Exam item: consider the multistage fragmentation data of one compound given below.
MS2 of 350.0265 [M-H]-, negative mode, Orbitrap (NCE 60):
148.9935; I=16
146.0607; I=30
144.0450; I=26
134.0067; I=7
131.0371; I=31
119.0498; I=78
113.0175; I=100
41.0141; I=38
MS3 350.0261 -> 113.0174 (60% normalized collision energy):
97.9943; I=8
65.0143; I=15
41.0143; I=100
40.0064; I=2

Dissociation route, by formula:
C14H12N3O4S2- -(C10H7NO4S)-> C4H5N2S-
- Which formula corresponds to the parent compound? C14H13N3O4S2
- Chemical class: Organoheterocyclic compounds / Benzothiazines
- Assigned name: meloxicam
- Which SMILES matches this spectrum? Cc1cnc(NC(=O)C2=C(O)c3ccccc3S(=O)(=O)N2C)s1
